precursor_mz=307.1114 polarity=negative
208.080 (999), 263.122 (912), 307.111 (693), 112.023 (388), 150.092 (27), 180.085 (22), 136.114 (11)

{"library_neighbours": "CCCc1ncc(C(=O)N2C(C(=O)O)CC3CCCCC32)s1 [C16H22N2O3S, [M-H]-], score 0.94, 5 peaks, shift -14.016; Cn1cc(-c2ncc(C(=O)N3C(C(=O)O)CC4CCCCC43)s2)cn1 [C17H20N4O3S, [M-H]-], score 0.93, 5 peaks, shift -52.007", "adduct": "[M-H]-", "neutral_mass": "308.1195", "formula": "C15H20N2O3S", "fragments": "263.122 C14H19N2OS-; 208.080 C11H14NOS-; 112.023 C5H6NS-", "neutral_losses": "CO2 (carbon dioxide) to 263.122", "rdbe": "7", "smiles": "CCc1ncc(C(=O)N2C(C(=O)O)CC3CCCCC32)s1", "instrument": "Bruker timsTOF Pro 2", "collision_energy": "stepped 20/40/60 eV", "ccs": "176.4"}
